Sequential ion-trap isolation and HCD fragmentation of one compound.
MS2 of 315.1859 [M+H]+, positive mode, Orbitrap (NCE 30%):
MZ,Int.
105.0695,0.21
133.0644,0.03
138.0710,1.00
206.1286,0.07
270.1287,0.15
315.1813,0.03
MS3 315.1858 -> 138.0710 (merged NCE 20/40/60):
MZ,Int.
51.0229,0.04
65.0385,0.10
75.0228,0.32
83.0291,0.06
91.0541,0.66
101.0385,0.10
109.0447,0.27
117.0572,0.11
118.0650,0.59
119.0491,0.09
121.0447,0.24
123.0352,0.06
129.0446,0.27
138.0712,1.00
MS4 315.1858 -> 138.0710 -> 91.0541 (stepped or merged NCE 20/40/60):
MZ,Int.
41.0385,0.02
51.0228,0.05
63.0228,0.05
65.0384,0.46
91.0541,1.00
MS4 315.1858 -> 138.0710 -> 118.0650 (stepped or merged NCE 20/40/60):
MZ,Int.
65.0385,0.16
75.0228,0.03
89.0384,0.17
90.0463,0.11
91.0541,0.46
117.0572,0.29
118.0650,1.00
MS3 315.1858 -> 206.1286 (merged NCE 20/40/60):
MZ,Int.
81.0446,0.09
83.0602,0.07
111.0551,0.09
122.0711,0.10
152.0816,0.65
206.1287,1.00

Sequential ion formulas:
C19H24FN2O+ -(C11H15NO)-> C8H9FN+ -(CH2FN)-> C7H7+
C19H24FN2O+ -(C11H15NO)-> C8H9FN+ -(FH)-> C8H8N+
Formula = C19H23FN2O
Smiles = c1cccc(CCC(=O)NCC(c2ccc(F)cc2)N(C)C)c1
